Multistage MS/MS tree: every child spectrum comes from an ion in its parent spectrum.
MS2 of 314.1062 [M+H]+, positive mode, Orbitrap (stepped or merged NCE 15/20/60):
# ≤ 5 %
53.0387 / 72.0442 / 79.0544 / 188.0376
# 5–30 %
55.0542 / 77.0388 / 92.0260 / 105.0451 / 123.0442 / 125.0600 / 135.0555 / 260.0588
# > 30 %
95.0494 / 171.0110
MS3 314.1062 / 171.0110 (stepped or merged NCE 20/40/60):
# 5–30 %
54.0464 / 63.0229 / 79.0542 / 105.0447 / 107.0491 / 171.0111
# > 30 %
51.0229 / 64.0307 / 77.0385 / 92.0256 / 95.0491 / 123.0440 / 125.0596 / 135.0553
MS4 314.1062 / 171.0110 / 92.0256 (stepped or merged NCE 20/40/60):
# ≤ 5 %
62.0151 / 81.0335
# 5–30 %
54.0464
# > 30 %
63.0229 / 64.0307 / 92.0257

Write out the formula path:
C14H20NO5S+, minus C7H13NO2 gives C7H7O3S+, minus CH3O2S gives C6H4O+
{"formula": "C14H19NO5S", "smiles": "COc1ccc(S(=O)(=O)NC(=O)C(C)OCC2CC2)cc1"}
